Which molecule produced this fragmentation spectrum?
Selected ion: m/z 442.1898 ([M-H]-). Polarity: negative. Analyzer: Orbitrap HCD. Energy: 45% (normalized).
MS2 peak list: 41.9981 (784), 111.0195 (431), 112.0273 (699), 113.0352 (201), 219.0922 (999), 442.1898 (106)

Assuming [M-H]-, subtracting the adduct gives 442.1898 + 1.0073 = 443.1971 Da for the neutral.
70 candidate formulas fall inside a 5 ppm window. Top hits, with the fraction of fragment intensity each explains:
C22H26FN5O4 +0.4 ppm, 100%
C23H30N3O4P -0.7 ppm, 100%
C24H30ClN3O3 -1.1 ppm, 100%
C25H25N5O3 +3.0 ppm, 100%
Coverage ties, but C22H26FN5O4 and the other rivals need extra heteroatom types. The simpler C25H25N5O3 is right (+3.0 ppm; RDBE 16).
Product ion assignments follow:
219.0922 C15H11N2-, loss of C10H13N3O3
113.0352 C4H5N2O2-, loss of C21H19N3O
111.0195 C4H3N2O2-, loss of C21H21N3O
41.9981 CNO-, loss of C24H24N4O2; cyanate
Explained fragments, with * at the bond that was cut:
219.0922 *c1cc(-c2cccnc2)nc2ccc(C)cc12
113.0352 *C1(C)NC(=O)NC1=O
111.0195 *C1(C)NC(=O)NC1=O
The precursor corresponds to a C25H25N5O3 species with structure Cc1ccc2nc(-c3cccnc3)cc(C(=O)N3CCCC3CC3(C)NC(=O)NC3=O)c2c1.
